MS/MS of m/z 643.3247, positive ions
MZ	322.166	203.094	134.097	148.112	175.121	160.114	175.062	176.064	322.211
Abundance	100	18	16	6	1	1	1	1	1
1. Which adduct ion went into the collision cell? [2M+H]+
2. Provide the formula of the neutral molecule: C18H19N5O
3. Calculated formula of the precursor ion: C36H39N10O2+
4. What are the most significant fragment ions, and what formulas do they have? 322.166 C18H20N5O+, 203.094 C10H11N4O+, 134.097 C9H12N+
5. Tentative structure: CC1CN(C)c2ccccc2CN1C(=O)c1nccn2ccnc12
6. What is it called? 4-{imidazo[1,2-a]pyrazine-8-carbonyl}-1,3-dimethyl-2,3,4,5-tetrahydro-1H-1,4-benzodiazepine
7. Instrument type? Bruker timsTOF Pro 2
8. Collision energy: 40 eV
9. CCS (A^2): 233.4
